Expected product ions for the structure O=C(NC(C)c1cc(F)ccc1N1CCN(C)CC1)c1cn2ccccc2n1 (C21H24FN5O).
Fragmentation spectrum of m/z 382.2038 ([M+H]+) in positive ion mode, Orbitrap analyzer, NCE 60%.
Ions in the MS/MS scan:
# m/z, abundance, ion
206.122, 16, C12H15FN2+
178.103, 29, C11H13FN+
163.079, 14, C10H10FN+
163.050, 48, 
150.071, 17, C9H9FN+
136.056, 14, C8H7FN+
70.065, 100, C4H8N+
42.034, 14, C2H4N+
